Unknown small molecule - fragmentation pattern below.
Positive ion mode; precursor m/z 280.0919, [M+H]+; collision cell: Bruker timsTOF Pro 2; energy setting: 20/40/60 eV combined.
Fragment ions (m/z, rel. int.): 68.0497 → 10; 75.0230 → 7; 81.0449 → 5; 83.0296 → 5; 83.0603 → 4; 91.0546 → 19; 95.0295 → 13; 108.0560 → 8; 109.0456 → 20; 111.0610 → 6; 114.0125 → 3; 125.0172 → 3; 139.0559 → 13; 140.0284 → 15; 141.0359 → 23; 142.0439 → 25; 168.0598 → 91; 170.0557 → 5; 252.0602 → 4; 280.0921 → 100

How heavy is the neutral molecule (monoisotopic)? 279.0842
Can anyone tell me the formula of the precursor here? C13H15FN3OS+
Which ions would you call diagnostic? 109.0456 = fluorobenzyl
So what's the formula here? C13H14FN3OS
Which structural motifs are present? thioether; benzene ring; aryl fluoride
Which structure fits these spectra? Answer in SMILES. Fc1ccccc1OCCSc1nnc(C2CC2)[nH]1
